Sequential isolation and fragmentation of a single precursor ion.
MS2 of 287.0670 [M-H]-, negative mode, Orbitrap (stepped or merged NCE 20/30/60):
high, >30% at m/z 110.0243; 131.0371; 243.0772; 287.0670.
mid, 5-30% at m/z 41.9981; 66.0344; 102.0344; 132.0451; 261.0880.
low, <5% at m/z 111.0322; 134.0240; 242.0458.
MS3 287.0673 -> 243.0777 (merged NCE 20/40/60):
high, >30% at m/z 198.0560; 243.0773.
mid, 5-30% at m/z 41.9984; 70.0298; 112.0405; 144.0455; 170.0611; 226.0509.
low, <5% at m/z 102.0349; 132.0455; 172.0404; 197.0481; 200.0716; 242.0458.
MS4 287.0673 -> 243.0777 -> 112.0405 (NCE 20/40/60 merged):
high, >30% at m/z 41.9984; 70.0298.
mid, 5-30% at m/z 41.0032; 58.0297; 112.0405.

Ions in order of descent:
C14H11N2O5- -(CO2)-> C13H11N2O3- -(C8H5NO)-> C5H6NO2-
1. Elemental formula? C14H12N2O5
2. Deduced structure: O=C1CCC(N2Cc3ccc(C(=O)O)cc3C2=O)C(=O)N1
